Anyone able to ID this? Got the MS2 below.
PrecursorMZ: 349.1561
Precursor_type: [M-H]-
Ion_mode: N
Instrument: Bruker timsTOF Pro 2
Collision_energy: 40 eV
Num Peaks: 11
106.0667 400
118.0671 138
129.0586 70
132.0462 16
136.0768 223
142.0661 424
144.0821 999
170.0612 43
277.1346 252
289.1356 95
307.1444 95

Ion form [M-H]-; neutral M computed as 349.1561 + 1.0073 = 350.1634.
Exam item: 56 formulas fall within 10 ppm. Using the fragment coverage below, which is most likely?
C21H22N2O3 +1.0 ppm, 100%
C14H22N8OS -1.0 ppm, 100%
C16H23ClN6O +3.4 ppm, 100%
C15H23N6O2P +3.9 ppm, 100%
C14H19FN8O2 +5.4 ppm, 100%
Rather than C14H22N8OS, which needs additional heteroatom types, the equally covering C21H22N2O3 is selected (+1.0 ppm, RDBE 12).
So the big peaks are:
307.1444 C19H19N2O2-, loss of ketene (C2H2O)
289.1356 C19H17N2O-, loss of acetic acid (C2H4O2)
277.1346 C18H17N2O-, loss of C3H4O2
144.0821 C10H10N-, loss of C11H11NO3
142.0661 C10H8N-, loss of C11H13NO3
136.0768 C8H10NO-, loss of C13H11NO2
129.0586 C9H7N-, loss of C12H14NO3
118.0671 C8H8N-, loss of C13H13NO3
106.0667 C7H8N-, loss of C14H13NO3
Which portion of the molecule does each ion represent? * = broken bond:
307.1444 *OCCc1cccc(NC(=O)Cc2c[nH]c3cccc(C)c23)c1
289.1356 *CCc1cccc(NC(=O)Cc2c[nH]c3cccc(C)c23)c1
277.1346 *Cc1cccc(NC(=O)Cc2c[nH]c3cccc(C)c23)c1
144.0821 *Cc1c[nH]c2cccc(C)c12
Conclusion: 2-{3-[2-(4-methyl-1H-indol-3-yl)acetamido]phenyl}ethyl acetate, C21H22N2O3, CC(=O)OCCc1cccc(NC(=O)Cc2c[nH]c3cccc(C)c23)c1.
